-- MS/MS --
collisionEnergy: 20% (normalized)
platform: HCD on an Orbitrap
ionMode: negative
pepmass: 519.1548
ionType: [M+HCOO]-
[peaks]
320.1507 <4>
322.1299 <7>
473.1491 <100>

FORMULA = C25H23ClN6O2
SMILES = O=C(CCCc1nnc2c(=O)n(-c3ccc(Cl)cc3)ccn12)NCCc1c[nH]c2ccccc12
NAME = 4-[7-(4-CHLOROPHENYL)-8-OXO-7H,8H-[1,2,4]TRIAZOLO[4,3-A]PYRAZIN-3-YL]-N-[2-(1H-INDOL-3-YL)ETHYL]BUTANAMIDE
